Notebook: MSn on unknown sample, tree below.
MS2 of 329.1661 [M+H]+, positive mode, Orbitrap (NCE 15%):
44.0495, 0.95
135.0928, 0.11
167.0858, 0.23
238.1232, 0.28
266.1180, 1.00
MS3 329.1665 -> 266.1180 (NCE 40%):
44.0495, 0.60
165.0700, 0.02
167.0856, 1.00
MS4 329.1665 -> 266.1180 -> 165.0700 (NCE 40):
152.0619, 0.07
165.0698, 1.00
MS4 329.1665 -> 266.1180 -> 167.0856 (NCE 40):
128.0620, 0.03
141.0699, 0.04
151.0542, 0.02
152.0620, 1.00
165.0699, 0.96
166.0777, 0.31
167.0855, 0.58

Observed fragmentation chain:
C19H22FN2O2+ -(C2H6FN)-> C17H16NO2+ -(C4H7NO2)-> C13H9+
C19H22FN2O2+ -(C2H6FN)-> C17H16NO2+ -(C4H5NO2)-> C13H11+
1. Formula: C19H21FN2O2
2. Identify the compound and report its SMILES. CC(NC(=O)C(c1ccccc1)c1ccccc1)C(=O)NCCF
